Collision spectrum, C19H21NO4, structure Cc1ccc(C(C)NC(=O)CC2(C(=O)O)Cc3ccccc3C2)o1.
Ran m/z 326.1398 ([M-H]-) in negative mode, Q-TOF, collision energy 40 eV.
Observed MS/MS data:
  81.0346   16 (C5H5O-)
  83.0495   47 (C5H7O-)
  107.0507   46 (C7H7O-)
  115.0546   52 (C9H7-)
  124.0764   100 (C7H10NO-)
  128.0636   48 (C10H8-)
  170.0610   45 (C11H8NO-)
  181.0519   17
  199.0641   29 (C12H9NO2-)
  266.1166   27 (C17H16NO2-)
  280.1332   27 (C18H18NO2-)
  308.1304   20 (C19H18NO3-)
Ion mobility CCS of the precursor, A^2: 195.1
